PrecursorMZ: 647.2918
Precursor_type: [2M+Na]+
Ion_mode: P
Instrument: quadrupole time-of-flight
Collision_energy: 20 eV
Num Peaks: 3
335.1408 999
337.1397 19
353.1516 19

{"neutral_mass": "312.1508", "formula": "C15H24N2O3S"}
